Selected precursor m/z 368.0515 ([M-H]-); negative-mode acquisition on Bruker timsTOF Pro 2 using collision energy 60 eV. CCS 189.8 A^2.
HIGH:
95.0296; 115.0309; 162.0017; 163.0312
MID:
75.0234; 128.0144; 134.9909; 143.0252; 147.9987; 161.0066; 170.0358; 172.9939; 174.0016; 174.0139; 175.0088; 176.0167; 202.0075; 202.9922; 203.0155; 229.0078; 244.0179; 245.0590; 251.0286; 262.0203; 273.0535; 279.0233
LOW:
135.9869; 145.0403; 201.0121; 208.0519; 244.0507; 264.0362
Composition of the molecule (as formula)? C18H12FN3O3S
Which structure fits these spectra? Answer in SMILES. O=C1COc2ccc(-c3csc(NC(=O)c4ccccc4F)n3)cc2N1
